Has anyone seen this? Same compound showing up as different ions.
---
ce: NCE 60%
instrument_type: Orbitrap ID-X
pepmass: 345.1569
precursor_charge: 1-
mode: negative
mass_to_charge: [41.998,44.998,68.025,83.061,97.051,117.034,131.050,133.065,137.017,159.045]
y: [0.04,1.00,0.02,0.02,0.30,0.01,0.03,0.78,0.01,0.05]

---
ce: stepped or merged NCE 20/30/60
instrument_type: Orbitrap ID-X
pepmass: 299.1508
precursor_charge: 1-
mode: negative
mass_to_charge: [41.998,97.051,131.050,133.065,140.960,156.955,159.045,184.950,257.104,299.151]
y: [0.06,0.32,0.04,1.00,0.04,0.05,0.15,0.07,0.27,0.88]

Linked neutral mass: 300.1587 from 345.1569 as [M+HCOO]-, 300.1581 from 299.1508 as [M-H]-
FORMULA: C16H20N4O2
FRAGMENTS: from the [M-H]- precursor, 257.104 C13H13N4O2-; 159.045 C10H7O2-; 133.065 C9H9O-; 97.051 C3H5N4-; 41.998 CNO-
SMILES: CC(C)n1cnnc1CNC(=O)C1CCOc2ccccc21
